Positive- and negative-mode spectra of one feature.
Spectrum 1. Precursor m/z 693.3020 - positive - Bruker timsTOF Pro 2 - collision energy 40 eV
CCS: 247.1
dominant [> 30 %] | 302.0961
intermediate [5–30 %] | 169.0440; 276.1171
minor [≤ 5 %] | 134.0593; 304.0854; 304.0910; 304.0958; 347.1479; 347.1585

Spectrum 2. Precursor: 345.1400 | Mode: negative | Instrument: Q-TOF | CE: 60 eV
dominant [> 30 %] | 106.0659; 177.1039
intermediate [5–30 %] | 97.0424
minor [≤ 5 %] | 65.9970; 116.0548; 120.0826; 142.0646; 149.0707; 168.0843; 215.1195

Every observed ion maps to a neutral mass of 346.1474 from 693.3020 as [2M+H]+; 346.1473 from 345.1400 as [M-H]-.
{"formula": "C17H22N4O2S", "fragments": "from the [M-H]- precursor, 177.1039 C10H13N2O-; 106.0659 C7H8N-", "smiles": "CCNC(=O)c1ccc(NCc2csc(CC(=O)NC)n2)c(C)c1", "name": "N-ethyl-3-methyl-4-[({2-[(methylcarbamoyl)methyl]-1,3-thiazol-4-yl}methyl)amino]benzamide"}
